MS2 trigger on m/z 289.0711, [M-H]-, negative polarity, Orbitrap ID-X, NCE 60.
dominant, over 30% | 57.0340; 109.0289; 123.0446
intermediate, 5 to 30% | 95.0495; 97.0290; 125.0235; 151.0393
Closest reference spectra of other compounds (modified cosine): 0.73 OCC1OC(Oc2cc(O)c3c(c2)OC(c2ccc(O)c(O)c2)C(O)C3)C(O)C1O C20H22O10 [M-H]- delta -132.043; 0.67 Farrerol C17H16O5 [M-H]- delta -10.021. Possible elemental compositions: C15H14O6 (-2.3 ppm), C16H15FO2S (+2.4 ppm), C6H13F3N6O2S (+3.8 ppm), C11H11ClN8 (-3.9 ppm), C8H14N6O4S (-4.6 ppm); 23 CHNOPSFCl formulas within 5 ppm. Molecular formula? C15H14O6. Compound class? Phenylpropanoids and polyketides > Flavonoids > Flavans. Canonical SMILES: Oc1cc(O)c2c(c1)OC(c1ccc(O)c(O)c1)C(O)C2.
